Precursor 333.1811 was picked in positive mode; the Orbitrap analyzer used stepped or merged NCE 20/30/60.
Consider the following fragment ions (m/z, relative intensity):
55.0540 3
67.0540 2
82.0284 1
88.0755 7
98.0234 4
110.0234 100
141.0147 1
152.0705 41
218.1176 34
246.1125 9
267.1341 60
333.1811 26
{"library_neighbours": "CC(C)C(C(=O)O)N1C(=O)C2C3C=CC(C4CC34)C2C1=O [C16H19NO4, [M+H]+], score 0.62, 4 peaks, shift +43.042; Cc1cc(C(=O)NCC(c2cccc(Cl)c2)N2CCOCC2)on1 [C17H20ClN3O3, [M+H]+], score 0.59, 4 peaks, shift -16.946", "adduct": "[M+H]+", "neutral_mass": "332.1736", "formula": "C18H24N2O4", "fragments": "267.1341 C13H19N2O4+, 218.1176 C13H16NO2+, 152.0705 C8H10NO2+", "smiles": "CCCC(C(=O)N1CCOCC1)N1C(=O)C2C3C=CC(C3)C2C1=O"}
